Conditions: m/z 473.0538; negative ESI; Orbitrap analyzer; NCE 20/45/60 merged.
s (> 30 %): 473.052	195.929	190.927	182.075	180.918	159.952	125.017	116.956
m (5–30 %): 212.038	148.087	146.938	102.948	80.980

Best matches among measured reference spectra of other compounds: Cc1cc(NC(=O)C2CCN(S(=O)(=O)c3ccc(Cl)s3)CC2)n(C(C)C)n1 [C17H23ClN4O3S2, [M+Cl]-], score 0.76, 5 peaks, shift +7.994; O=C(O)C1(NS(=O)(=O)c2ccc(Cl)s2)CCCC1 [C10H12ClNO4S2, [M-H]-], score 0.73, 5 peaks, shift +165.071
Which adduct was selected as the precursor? [M-H]-
Monoisotopic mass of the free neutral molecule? 474.0621
Which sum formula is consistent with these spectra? C18H23ClN4O3S3
Assigned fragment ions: 195.929 C4H3ClNO2S2-; 180.918 C4H2ClO2S2-; 116.956 C4H2ClS-; 80.980 C4HS-
Interpret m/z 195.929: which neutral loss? C14H19N3OS
Predicted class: Piperidines / Piperidinecarboxylic acids and derivatives
Q: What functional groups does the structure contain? amide, tertiary amine, sulfonamide, piperidine, thiophene, thiazole, aryl chloride
Which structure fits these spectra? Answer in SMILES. CCN1CCc2nc(NC(=O)C3CCN(S(=O)(=O)c4ccc(Cl)s4)CC3)sc2C1
